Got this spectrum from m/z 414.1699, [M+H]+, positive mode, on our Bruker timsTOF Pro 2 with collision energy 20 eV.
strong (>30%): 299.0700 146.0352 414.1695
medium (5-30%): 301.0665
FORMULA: C21H24ClN5O2
RDBE: 12
SMILES: CC1(C)CN(C(CNC(=O)c2cnn3cccnc23)c2ccc(Cl)cc2)CCO1
